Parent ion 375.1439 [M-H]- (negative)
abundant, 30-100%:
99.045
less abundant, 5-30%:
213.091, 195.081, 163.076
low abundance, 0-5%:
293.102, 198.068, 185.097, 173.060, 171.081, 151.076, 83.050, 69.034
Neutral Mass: 376.1522
Candidate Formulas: C12H28N2O9S (-1.0 ppm), C9H17F5N10O (+1.3 ppm), C21H23ClF2N2 (-1.6 ppm), C20H24O7 (-2.7 ppm); 54 CHNOPSFCl formulas within 5 ppm
Formula: C20H24O7
Class: Fatty Acyls / Fatty acid esters
Groups: ester; lactone; ketone; alcohol; epoxide
Smiles: C=C1CC(=O)C2OC2(C)CC2OC(=O)C(=C)C2C(O)C1OC(=O)C(C)=CC
Instrument: Orbitrap ID-X
Collision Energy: NCE 20/30/60 merged
